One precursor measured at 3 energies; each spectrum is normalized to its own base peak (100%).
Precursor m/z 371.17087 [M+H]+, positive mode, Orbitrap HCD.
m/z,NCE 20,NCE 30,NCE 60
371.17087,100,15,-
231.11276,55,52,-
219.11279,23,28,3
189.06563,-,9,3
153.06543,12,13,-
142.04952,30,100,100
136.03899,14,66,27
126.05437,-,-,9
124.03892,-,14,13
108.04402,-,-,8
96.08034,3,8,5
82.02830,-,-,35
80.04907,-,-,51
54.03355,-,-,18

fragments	231.11276 C13H15N2O2+; 219.11279 C12H15N2O2+; 153.06543 C7H9N2O2+; 136.03899 C7H6NO2+; 124.03892 C6H6NO2+; 82.02830 C4H4NO+; 80.04907 C5H6N+; 54.03355 C3H4N+
formula	C19H22N4O4
smiles	Cc1nc(C(=O)N2CC3(CCN(C(=O)c4ccn(C)c(=O)c4)C3)C2)c(C)o1
